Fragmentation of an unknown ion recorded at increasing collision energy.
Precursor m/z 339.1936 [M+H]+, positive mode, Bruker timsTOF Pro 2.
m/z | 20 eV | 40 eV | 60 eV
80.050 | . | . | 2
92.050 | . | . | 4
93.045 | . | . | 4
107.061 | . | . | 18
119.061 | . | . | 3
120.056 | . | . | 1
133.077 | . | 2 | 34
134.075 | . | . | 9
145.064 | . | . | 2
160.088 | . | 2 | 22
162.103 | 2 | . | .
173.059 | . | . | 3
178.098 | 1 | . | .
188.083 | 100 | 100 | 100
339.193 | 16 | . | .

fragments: 188.083 C10H10N3O+, 160.088 C9H10N3+, 133.077 C8H9N2+, 107.061 C6H7N2+
formula: C18H22N6O
smiles: c1(C)cc(C)n2nc(C)c(C(=O)N3CCCC(c4ccn[nH]4)C3)c2n1
